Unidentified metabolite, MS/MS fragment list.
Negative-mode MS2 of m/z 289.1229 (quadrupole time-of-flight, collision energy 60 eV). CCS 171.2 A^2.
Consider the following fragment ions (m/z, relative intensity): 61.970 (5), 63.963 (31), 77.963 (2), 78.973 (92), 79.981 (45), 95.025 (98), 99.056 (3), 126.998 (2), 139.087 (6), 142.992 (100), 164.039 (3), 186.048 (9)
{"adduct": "[M-H]-", "formula": "C12H22N2O4S", "smiles": "CC(C)N1CC(NS(=O)(=O)CC2CCOC2)CC1=O"}
